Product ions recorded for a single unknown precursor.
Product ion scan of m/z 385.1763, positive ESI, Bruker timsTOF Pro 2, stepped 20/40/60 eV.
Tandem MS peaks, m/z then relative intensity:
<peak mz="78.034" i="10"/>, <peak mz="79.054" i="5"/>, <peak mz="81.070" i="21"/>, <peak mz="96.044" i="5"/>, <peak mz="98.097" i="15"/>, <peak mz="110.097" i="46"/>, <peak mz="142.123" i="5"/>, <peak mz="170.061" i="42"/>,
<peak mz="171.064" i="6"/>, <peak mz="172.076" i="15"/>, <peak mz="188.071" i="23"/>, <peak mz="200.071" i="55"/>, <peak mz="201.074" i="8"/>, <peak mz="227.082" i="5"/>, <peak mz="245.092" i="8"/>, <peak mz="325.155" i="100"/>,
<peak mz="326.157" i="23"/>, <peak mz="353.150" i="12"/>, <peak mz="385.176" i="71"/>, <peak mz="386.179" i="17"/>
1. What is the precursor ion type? [M+H]+
2. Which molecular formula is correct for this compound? C21H24N2O5
3. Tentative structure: COC(=O)C1(NC(=O)COc2ccc(Oc3ccccn3)cc2)CCCCC1
